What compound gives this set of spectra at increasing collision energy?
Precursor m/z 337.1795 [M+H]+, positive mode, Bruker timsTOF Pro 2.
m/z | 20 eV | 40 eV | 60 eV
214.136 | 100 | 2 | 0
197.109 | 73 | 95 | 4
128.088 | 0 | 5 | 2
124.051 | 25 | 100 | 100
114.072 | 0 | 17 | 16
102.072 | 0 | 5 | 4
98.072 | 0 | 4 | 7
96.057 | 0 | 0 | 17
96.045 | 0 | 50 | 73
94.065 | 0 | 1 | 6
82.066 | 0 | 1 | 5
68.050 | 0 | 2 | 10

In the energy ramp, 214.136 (C10H17FN3O+) starts as the base peak and 124.051 (C5H6N3O+) ends as it.
{"fragments": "214.136 C10H17FN3O+; 197.109 C10H14FN2O+; 124.051 C5H6N3O+; 114.072 C6H9FN+", "formula": "C15H21FN6O2", "smiles": "N(CC1CC(F)CN1Cc1cc(C)no1)C(=O)Nc1ccnn1C"}
